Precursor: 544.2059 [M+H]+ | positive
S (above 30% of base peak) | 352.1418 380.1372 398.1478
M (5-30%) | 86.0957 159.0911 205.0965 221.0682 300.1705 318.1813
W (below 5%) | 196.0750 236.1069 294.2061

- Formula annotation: C23H34N3O10P
- Which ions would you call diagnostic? 159.0911 = tryptophan immonium
- Ring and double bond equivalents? 9
- Compound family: Carboxylic acids and derivatives / Amino acids, peptides, and analogues
- What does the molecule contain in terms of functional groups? carboxylic acid; amide; alcohol; benzene ring; indole
- Which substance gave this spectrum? phosphoramidon
- Predicted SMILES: O=C(NC(Cc1c[nH]c2ccccc12)C(=O)O)C(CC(C)C)NP(=O)(O)OC1OC(C)C(O)C(O)C1O
- Genus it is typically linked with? Streptomyces
- Instrument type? Orbitrap ID-X
- Collision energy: 15% (normalized)
